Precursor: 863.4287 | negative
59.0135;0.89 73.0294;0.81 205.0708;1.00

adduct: [M-H]-
formula: C41H68O19
diagnostic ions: 59.0135 = acetate or sugar cross-ring ion
class: Terpene glycosides
smiles: CC1OC(OC2C(C)OC(OCC(C)=CCCC(C)=CCCC(C)(O)C=C)C(O)C2O)C(O)C(O)C1OC1OC(C)C(OC2OC(C)C(OC(C)=O)C(O)C2O)C(O)C1O
instrument: Orbitrap ID-X
collision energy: stepped or merged NCE 20/30/60
